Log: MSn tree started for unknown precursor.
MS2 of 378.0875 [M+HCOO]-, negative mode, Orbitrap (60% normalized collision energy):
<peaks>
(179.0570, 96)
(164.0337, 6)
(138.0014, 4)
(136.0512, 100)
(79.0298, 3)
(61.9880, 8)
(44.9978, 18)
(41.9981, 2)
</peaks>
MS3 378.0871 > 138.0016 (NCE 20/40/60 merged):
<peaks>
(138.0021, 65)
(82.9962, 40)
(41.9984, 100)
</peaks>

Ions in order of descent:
C15H16N5O5S- -(C9H12N4O4)-> C6H4NOS-
What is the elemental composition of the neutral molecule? C14H15N5O3S. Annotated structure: Cn1c(=O)c2c(ncn2CC(=O)NCc2ccsc2)n(C)c1=O.
